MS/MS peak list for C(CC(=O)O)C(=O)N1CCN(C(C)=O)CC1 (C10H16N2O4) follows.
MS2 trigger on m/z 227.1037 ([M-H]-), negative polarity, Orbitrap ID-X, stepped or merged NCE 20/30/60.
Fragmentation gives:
# Intense (>30%)
99.0083, 227.1032
# Moderate (5-30%)
41.9981, 55.0184, 58.0293, 127.0871
# Faint (<5%)
72.0450, 141.1028
